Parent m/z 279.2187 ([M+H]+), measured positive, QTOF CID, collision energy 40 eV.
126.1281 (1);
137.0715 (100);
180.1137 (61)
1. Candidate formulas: C15H26N4O (+2.7 ppm), C13H31N2O2P (-3.2 ppm), C8H23FN10 (+8.3 ppm), C12H30N4OS (-9.4 ppm); 7 CHNOPSFCl formulas within 10 ppm
2. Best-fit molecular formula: C15H26N4O
3. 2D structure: Cc1nn(C)c(C)c1C(=O)NCCN1CCCCC1C
